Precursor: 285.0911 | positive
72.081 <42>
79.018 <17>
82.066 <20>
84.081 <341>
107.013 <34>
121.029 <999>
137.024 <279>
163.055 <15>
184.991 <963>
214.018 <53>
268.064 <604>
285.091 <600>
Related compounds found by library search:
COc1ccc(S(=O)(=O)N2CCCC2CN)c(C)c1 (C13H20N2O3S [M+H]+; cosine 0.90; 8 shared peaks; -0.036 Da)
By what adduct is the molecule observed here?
[M+H]+
Formulas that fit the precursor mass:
C11H14FN4O2P (-0.1 ppm), C12H16N2O4S (+2.6 ppm), C11H19F2O2PS (+9.4 ppm); 41 CHNOPSFCl formulas within 10 ppm
What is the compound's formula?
C12H16N2O4S
Determine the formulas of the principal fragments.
268.064 C12H14NO4S+, 214.018 C8H8NO4S+, 184.991 C7H5O4S+, 121.029 C7H5O2+, 84.081 C5H10N+
What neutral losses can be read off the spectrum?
H3N (ammonia) to 268.064
Moieties:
primary amine; sulfonamide; benzene ring; pyrrolidine
Deduced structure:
CC1C(N)CCN1S(=O)(=O)c1ccc2c(c1)OCO2
Assigned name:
1-(1,3-dioxaindane-5-sulfonyl)-2-methylpyrrolidin-3-amine
Instrument:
Bruker timsTOF Pro 2
Energy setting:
20/40/60 eV combined
Collision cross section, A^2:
163.4
